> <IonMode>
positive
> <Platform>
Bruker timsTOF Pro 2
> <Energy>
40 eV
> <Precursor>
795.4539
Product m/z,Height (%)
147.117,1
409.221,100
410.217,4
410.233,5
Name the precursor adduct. [2M+Na]+
Neutral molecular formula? C21H30N4O3
What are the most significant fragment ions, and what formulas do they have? 409.221 C21H30N4NaO3+
Structure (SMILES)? COc1ccc(NC(=O)CN(C)C(=O)Cc2c(C)nn(CC(C)C)c2C)cc1
